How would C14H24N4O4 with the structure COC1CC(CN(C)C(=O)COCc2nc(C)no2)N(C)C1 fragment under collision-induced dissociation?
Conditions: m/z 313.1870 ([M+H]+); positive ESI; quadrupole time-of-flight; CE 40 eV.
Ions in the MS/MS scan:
+++ (30-100%) at m/z 96.0817, 128.1078.
++ (5-30%) at m/z 81.0581, 82.0658, 94.0659, 97.0400, 127.0511.
+ (0-5%) at m/z 79.0551, 80.0499, 85.0654, 100.0762, 113.0843, 114.0919, 199.1449.
